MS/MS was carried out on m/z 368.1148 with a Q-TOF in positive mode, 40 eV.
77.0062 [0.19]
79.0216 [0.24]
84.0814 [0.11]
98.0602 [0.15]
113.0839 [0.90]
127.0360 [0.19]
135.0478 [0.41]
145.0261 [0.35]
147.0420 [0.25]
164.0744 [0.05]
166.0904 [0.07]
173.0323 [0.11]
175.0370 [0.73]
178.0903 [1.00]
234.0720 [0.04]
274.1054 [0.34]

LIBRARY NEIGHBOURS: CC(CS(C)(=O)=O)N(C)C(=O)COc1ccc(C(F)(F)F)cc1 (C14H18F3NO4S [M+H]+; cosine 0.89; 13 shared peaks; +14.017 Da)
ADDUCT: [M+H]+
FORMULA: C15H20F3NO4S
FRAGMENTS: 178.0903 C7H16NO2S+; 175.0370 C8H6F3O+; 145.0261 C7H4F3+; 135.0478 C5H11O2S+; 113.0839 C6H11NO+
SMILES: c1(OCC(=O)N(C)C(C)CS(=O)(=O)CC)ccc(C(F)(F)F)cc1
